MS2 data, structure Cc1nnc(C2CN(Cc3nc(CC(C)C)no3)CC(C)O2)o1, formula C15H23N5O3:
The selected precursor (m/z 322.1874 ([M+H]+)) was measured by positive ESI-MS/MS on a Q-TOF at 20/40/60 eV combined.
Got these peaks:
{"peakList": {"84.0815": 2.5, "111.0560": 12.3, "112.0764": 34.4, "196.1089": 100.0, "322.1879": 3.9}}
